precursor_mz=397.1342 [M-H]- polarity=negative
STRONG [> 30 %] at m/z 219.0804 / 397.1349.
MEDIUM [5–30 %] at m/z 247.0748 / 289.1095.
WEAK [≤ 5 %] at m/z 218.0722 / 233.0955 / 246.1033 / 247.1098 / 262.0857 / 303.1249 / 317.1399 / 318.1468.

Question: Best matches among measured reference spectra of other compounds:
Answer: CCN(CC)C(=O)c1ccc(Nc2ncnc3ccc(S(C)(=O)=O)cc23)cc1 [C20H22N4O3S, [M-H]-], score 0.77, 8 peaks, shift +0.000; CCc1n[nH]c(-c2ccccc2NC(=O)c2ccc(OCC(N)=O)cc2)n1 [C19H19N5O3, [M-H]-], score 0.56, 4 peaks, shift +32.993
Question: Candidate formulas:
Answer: C20H22N4O3S (+0.5 ppm), C25H19FN2O2 (-4.0 ppm), C10H23FN10O2S2 (-4.1 ppm); 148 CHNOPSFCl formulas within 10 ppm
Question: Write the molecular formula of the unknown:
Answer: C20H22N4O3S
Question: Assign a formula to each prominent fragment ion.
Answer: 318.1468 C19H18N4O-, 289.1095 C17H13N4O-, 218.0722 C14H8N3-
Question: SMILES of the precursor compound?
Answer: CCC(C)NC(=O)c1ccc(Nc2ncnc3ccc(S(C)(=O)=O)cc23)cc1
Question: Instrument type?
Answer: Bruker timsTOF Pro 2
Question: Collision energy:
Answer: stepped 20/40/60 eV
Question: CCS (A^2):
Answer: 220.0
